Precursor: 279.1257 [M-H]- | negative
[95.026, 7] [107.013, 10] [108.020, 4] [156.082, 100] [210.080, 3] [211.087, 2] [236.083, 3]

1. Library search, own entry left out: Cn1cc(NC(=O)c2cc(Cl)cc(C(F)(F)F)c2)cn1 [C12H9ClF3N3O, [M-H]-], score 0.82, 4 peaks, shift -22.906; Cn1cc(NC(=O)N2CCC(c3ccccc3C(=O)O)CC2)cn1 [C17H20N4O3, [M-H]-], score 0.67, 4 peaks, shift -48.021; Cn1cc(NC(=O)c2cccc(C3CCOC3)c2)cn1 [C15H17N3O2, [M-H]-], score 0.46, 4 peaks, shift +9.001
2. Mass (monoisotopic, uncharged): 280.1324
3. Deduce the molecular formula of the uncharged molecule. C16H16N4O
4. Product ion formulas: 236.083 C14H10N3O-; 156.082 C11H10N-; 108.020 C4H2N3O-; 107.013 C4HN3O-; 95.026 C4H3N2O-
5. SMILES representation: Cc1ccc2cc(C(=O)Nc3cnn(C)c3)c(C)nc2c1
6. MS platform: Bruker timsTOF Pro 2
7. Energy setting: 40 eV
8. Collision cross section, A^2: 173.1
